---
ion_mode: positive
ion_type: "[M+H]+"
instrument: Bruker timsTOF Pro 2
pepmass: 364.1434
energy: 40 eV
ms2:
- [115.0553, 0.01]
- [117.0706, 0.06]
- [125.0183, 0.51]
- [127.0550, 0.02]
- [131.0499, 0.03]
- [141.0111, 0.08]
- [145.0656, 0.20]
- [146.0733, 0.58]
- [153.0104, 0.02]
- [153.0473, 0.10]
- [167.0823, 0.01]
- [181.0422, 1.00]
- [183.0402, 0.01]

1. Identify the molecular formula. C18H22ClN3O3
2. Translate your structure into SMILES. CC(C)c1noc(CCC(=O)NC2CCCOc3cc(Cl)ccc32)n1
